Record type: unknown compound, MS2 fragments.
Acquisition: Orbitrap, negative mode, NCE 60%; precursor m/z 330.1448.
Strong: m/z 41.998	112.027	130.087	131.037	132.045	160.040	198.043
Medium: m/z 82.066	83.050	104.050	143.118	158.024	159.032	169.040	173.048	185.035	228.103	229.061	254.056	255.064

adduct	[M-H]-
neutral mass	331.1532
precursor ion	C17H20N3O4-
fragments	198.043 C11H6N2O2-; 132.045 C8H6NO-; 131.037 C8H5NO-
diagnostic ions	41.998 = cyanate
formula	C17H21N3O4
rdbe	9
smiles	CNC(=O)C(CC(C)C)NC(=O)c1ccc(-c2ccco2)[nH]c1=O
